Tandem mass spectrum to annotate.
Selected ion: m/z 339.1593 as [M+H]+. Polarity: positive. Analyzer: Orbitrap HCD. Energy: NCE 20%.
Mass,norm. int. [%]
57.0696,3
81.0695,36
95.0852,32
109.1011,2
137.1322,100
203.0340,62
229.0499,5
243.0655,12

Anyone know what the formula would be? C21H22O4
Enter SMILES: CC(C)=CCCC(C)=CCOc1c2occc2cc2ccc(=O)oc12
Proper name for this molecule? 8-geranyloxypsoralen
